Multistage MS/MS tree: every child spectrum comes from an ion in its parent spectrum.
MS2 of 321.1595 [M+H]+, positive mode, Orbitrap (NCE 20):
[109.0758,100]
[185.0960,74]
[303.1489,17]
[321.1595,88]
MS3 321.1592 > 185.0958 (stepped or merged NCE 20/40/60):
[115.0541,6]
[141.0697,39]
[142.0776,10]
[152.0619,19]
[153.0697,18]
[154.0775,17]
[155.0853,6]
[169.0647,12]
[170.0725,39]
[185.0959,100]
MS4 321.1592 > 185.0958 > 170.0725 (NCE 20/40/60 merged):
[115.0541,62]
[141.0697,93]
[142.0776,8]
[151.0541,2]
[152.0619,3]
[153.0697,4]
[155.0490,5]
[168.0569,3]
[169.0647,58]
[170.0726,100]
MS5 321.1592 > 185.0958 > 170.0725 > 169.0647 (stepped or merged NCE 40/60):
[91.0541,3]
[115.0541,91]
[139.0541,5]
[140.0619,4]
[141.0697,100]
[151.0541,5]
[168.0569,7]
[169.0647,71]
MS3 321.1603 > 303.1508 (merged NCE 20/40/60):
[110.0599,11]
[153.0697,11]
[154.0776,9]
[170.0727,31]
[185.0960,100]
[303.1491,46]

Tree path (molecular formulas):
C20H21N2O2+ -(C7H8N2O)-> C13H13O+ -(CH3)-> C12H10O+ -(H)-> C12H9O+
C20H21N2O2+ -(H2O)-> C20H19N2O+
Deduce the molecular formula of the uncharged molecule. C20H20N2O2. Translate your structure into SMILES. O=C(NCc1ccccn1)C(C)c1ccc2cc(OC)ccc2c1.
